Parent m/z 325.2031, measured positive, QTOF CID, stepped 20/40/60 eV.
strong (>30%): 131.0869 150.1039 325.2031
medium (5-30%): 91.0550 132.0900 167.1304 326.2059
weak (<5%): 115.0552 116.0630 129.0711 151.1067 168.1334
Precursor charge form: [M+H]+
What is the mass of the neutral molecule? 324.1950
The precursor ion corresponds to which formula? C19H25N4O+
Which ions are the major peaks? 167.1304 C8H15N4+; 150.1039 C8H12N3+; 131.0869 C10H11+
Which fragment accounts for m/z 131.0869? C10H11+
Determine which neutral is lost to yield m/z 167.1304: C11H10O
Are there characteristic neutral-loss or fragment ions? 91.0550 = benzyl/tropylium
Identify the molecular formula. C19H24N4O
Degree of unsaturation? 10
Q: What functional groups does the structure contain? amide, benzene ring
Propose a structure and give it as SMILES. CCc1nc2n(n1)CCCC2NC(=O)C1CCCc2ccccc21
